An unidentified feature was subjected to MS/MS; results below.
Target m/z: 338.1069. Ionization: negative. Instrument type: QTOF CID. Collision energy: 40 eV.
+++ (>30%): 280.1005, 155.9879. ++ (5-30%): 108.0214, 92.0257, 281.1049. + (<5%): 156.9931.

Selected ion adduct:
[M-H]-
Give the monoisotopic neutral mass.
339.1140
Proposed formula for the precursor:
C16H20NO5S-
Key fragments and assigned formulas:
280.1005 C14H18NO3S-, 155.9879 C6H4O3S-, 92.0257 C6H4O-
Peak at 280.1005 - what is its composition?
C14H18NO3S-
Elemental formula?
C16H21NO5S
Structure, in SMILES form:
c1cc(S(=O)(=O)N2CCC3CCCCC32)ccc1OCC(=O)O
